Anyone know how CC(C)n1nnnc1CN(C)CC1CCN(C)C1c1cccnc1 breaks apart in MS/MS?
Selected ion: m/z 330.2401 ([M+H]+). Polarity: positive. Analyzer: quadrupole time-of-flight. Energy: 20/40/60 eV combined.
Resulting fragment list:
MAJOR (>30%):
330.2405 [C17H28N7+]
MODERATE (5-30%):
94.0654 [C6H8N+] 97.0761 168.1249 [C7H14N5+] 173.1079 [C11H13N2+] 175.1236 [C11H15N2+] 179.1298 [C9H15N4+] 218.1660 [C13H20N3+]
MINOR (<5%):
92.0496 [C6H6N+] 117.0572 [C8H7N+] 130.0654 [C9H8N+] 132.0805 [C9H10N+] 135.0919 [C8H11N2+]
